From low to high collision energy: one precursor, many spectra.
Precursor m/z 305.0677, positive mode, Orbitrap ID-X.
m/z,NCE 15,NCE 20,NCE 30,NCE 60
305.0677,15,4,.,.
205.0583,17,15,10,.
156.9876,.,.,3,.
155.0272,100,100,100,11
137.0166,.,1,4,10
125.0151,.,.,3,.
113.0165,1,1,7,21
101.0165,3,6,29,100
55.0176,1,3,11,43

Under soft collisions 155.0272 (C6H7N2OS+) leads; under hard collisions 101.0165 (C3H5N2S+) leads.
How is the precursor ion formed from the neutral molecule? [M+H]+. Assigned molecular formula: C11H11F3N4OS. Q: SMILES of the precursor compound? Cc1cc(C(F)(F)F)nn1CCC(=O)Nc1nccs1.
